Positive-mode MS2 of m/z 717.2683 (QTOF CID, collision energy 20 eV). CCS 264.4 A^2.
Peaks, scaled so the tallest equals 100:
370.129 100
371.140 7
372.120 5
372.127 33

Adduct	[2M+Na]+
Formula	C18H22ClN3O2
